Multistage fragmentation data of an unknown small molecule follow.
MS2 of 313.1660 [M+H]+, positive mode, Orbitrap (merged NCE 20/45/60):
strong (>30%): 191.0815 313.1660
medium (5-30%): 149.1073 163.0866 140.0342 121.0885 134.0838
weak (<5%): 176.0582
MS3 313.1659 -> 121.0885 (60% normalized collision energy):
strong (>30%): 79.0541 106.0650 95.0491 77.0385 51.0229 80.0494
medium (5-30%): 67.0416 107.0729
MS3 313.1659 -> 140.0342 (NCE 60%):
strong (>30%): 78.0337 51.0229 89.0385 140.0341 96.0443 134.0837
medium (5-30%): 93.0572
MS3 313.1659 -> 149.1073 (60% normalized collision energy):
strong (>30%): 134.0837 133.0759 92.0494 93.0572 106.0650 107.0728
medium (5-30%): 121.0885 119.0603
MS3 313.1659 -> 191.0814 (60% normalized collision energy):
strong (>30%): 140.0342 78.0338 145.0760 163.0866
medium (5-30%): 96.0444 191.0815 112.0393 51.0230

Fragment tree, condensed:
C17H21N4O2+ -(C8H8N2O2)-> C9H13N2+
C17H21N4O2+ -(C7H10N2)-> C10H11N2O2+
What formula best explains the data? C17H20N4O2. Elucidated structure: CCc1cc(N2CCN(c3ccc(C(=O)O)cn3)CC2)ccn1.
